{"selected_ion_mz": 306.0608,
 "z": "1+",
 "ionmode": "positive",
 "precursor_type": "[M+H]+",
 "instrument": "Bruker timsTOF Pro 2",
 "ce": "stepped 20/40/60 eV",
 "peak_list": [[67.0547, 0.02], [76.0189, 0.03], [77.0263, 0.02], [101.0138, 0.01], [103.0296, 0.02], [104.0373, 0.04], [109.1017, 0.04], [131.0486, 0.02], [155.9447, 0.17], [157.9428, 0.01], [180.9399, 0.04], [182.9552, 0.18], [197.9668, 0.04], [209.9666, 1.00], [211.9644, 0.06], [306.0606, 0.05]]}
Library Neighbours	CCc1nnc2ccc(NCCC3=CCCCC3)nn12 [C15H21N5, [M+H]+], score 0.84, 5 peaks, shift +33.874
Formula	C14H16BrN3
Rdbe	8
Name	2-{1-azaspiro[3.5]nonan-1-yl}-5-bromopyridine-3-carbonitrile
Smiles	N#Cc1cc(Br)cnc1N1CCC12CCCCC2
